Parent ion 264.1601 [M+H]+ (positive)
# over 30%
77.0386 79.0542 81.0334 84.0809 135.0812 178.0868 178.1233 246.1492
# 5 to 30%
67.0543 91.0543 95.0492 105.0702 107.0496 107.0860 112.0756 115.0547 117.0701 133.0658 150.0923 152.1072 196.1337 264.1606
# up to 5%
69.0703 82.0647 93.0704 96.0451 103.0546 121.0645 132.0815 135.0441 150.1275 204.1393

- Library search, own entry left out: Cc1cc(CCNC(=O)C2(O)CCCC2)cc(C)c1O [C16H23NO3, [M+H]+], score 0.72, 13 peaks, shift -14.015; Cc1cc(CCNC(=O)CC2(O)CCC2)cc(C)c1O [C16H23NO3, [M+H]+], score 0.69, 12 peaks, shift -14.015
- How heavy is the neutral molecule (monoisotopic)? 263.1521
- Top-ranked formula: C15H21NO3
- List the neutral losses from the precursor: H2O (water) to 246.1492
- Anything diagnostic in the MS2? 84.0809 = tetrahydropyridinium (piperidine type)
- Count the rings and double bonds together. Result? 6
- In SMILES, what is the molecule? O=C(CC1(O)CCC1)N1CCCCC1c1ccco1
- Instrument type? Bruker timsTOF Pro 2
- Collision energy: 20/40/60 eV combined
- Collision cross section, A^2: 158.5
